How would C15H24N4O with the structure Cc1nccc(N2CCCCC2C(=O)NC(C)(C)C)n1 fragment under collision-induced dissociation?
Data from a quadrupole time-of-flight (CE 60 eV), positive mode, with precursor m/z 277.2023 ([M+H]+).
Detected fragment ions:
94.053 71
121.077 24
122.072 20
123.080 21
134.072 31
136.088 25
148.088 100
176.119 69
